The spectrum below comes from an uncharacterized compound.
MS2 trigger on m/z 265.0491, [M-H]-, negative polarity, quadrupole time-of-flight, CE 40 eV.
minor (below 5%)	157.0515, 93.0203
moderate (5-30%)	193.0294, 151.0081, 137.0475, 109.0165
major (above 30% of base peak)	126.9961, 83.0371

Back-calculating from [M-H]-, 265.0491 + 1.0073 yields a neutral mass of 266.0564 Da.
formula_candidates=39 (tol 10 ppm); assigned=C11H11ClN4O2; error=-2.5 ppm; rdbe=8
Candidate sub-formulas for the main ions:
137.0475 C5H5N4O-, loss of C6H5ClO
126.9961 C6H4ClO-, loss of C5H6N4O
109.0165 C3HN4O-, loss of C8H9ClO
83.0371 C2H3N4-, loss of C9H7ClO2
Pieces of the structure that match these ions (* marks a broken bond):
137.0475 *C(C)C(=O)Nc1nnc[nH]1
126.9961 *Oc1cccc(Cl)c1
109.0165 *C(=O)Nc1nnc[nH]1
83.0371 *Nc1nnc[nH]1
Everything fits CC(Oc1cccc(Cl)c1)C(=O)Nc1nnc[nH]1, a C11H11ClN4O2 molecule.
